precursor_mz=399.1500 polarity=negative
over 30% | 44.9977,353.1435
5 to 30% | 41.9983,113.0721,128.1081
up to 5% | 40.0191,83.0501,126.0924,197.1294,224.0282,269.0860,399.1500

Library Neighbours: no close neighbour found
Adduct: [M+HCOO]-
Candidate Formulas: C11H18N10O4 (+1.5 ppm), C18H24ClFN2O2 (+2.2 ppm), C10H22F4N4O5 (-2.4 ppm), C8H22ClF3N8O2 (+3.3 ppm), C17H27N2O2PS (-3.6 ppm); 32 CHNOPSFCl formulas within 5 ppm
Formula: C18H24ClFN2O2
Precursor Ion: C19H25ClFN2O4-
Fragments: 353.1435 C18H23ClFN2O2-, 269.0860 C13H15ClFN2O-, 128.1081 C7H14NO-, 113.0721 C5H9N2O-, 41.9983 CNO-
Diagnostic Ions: 41.9983 = cyanate
Groups: alcohol, urea, benzene ring, aryl fluoride, aryl chloride
Name: 3-[3-(3-chloro-4-fluorophenyl)cyclobutyl]-1-[(1-hydroxycyclopentyl)methyl]-1-methylurea
Smiles: CN(CC1(O)CCCC1)C(=O)NC1CC(c2ccc(F)c(Cl)c2)C1
Instrument: Orbitrap ID-X, MSn scans merged into one pseudo-MS2
Collision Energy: stepped or merged NCE 15/20/40/60
